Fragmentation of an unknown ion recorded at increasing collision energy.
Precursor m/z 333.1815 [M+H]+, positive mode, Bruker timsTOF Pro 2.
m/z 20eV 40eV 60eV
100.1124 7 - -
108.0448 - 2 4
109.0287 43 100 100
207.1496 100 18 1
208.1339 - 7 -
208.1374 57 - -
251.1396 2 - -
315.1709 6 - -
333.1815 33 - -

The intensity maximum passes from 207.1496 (C12H19N2O+) at low energy to 109.0287 (C6H5O2+) at high energy.
What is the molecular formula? C18H24N2O4. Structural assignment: c1(C)occc1C(=O)NC(CNC(=O)c1ccoc1C)CC(C)C.
